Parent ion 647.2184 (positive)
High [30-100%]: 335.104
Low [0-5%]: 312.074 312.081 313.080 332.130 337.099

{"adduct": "[2M+Na]+", "neutral_mass": "312.1144", "formula": "C14H20N2O4S", "instrument": "Bruker timsTOF Pro 2", "collision_energy": "40 eV", "ccs": "245.3"}
